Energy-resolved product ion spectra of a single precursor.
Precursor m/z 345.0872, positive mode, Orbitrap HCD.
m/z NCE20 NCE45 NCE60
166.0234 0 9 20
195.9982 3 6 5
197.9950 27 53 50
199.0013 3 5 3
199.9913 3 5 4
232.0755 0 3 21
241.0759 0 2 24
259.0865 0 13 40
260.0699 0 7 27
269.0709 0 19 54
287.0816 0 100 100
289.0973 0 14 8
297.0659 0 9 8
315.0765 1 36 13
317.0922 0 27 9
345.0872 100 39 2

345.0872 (C20H13N2O4+) is most intense at low collision energy but is overtaken by 287.0816 (C18H11N2O2+) at high collision energy.
adduct: [M+H]+
fragments: 317.0922 C19H13N2O3+, 315.0765 C19H11N2O3+, 289.0973 C18H13N2O2+, 287.0816 C18H11N2O2+, 269.0709 C18H9N2O+, 260.0699 C17H10NO2+, 259.0865 C17H11N2O+, 241.0759 C17H9N2+
formula: C20H12N2O4
smiles: N#Cc1c(-c2ccc3c(c2)OCO3)c2c([nH]c1=O)-c1ccccc1OC2
